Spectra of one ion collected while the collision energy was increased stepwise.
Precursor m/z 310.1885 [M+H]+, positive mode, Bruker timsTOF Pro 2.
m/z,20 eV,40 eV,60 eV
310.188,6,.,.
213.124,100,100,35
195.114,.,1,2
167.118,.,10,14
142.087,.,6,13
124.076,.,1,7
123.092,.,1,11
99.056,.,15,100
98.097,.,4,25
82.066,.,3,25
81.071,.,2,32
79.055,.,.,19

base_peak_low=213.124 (C10H17N2O3+); base_peak_high=99.056 (C4H7N2O+)
{"formula": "C14H23N5O3", "smiles": "CCc1nncn1CCNC(=O)N1CCC(C)(C(=O)O)CC1", "name": "1-{[2-(3-ethyl-4H-1,2,4-triazol-4-yl)ethyl]carbamoyl}-4-methylpiperidine-4-carboxylic acid"}
